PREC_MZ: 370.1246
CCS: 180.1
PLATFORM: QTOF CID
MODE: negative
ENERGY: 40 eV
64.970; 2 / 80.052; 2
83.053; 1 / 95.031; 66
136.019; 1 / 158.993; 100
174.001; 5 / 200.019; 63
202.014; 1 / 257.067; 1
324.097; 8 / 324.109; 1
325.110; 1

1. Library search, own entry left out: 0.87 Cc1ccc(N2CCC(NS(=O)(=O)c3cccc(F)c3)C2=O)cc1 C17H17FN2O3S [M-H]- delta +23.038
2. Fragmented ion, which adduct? [M-H]-
3. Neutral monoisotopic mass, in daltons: 371.1315
4. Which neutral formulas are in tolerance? C16H22FN3O4S (+1.0 ppm), C13H23F2N3O5S (-2.1 ppm), C21H19F2NO3 (-3.8 ppm), C14H28Cl2N3O2P (+6.1 ppm), C10H23Cl2N9O2 (-8.9 ppm); 94 CHNOPSFCl formulas within 10 ppm
5. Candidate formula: C16H22FN3O4S
6. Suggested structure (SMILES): C1CCN(S(=O)(=O)c2ccc(F)cc2)C1C(=O)NCC(=O)N(C)CC
